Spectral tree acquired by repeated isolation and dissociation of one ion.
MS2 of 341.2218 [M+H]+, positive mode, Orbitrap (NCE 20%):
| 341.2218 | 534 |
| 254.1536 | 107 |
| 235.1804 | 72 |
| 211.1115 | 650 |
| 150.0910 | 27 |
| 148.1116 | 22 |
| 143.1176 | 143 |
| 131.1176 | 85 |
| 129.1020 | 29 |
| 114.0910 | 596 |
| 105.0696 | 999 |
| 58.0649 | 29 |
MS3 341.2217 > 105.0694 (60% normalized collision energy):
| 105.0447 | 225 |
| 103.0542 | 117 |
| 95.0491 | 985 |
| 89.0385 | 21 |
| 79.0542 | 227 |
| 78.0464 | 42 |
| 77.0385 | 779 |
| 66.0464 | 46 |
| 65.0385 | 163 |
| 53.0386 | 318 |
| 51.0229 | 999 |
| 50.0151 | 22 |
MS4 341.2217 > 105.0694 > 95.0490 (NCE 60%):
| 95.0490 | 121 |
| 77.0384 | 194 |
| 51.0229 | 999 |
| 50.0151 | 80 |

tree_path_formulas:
C21H29N2O2+ -(C13H20N2O2)-> C8H9+
formula: C21H28N2O2
smiles: Cc1ccc(COc2ccccc2CNCCN2CCOCC2)cc1
